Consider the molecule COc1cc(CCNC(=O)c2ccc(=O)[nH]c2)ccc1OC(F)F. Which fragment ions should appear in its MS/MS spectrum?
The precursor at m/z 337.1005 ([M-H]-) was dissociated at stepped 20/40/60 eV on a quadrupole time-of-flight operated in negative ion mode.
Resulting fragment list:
337.101, 1.00 | 317.095, 0.07 | 297.088, 0.06 | 287.105, 0.21 | 149.036, 0.17 | 137.036, 0.24 | 119.026, 0.09 | 94.031, 0.46
CCS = 174.9
